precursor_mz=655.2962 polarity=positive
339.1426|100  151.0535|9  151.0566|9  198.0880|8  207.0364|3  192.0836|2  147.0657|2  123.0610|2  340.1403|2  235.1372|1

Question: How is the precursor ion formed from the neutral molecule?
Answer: [2M+Na]+
Question: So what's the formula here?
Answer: C16H20N4O3
Question: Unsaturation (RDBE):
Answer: 9
Question: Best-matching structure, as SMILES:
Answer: Cc1noc(CNC(=O)N2CCOC(Cc3ccccc3)C2)n1
Question: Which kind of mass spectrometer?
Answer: Bruker timsTOF Pro 2
Question: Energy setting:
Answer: 60 eV
Question: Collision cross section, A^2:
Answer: 235.4
